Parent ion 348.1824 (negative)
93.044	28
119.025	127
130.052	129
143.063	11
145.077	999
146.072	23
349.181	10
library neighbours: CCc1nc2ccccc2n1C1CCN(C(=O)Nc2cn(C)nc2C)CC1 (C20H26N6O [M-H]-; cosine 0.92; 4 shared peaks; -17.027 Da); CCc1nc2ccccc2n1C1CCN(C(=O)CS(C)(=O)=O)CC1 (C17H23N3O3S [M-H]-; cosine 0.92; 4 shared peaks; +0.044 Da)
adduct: [M-H]-
neutral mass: 349.1903
formula: C20H23N5O
smiles: CCc1nc2ccccc2n1C1CCN(C(=O)Nc2ccncc2)CC1
instrument: Bruker timsTOF Pro 2
collision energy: 40 eV
ccs: 201.4
